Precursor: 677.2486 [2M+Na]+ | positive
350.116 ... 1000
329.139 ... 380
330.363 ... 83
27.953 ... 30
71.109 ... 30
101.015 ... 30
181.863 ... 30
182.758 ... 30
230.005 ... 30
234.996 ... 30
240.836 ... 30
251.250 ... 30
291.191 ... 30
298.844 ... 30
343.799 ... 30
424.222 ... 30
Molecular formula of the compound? C16H19F2NO4
MS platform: Bruker timsTOF Pro 2
Energy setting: 40 eV
Collision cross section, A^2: 242.8
